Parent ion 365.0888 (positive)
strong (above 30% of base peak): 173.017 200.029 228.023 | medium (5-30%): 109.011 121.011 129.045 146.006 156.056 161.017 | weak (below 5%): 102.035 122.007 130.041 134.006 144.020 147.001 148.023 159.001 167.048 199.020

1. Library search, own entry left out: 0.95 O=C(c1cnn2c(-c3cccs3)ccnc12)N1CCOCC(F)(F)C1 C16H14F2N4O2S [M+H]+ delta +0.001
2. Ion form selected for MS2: [M+H]+
3. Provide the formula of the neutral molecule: C16H14F2N4O2S
4. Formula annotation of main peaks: 228.023 C11H6N3OS+
5. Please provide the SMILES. O=C(c1cnn2c(-c3cccs3)ccnc12)N1CCOC(C(F)F)C1
6. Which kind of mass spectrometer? Bruker timsTOF Pro 2
7. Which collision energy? 60 eV
8. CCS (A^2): 175.7
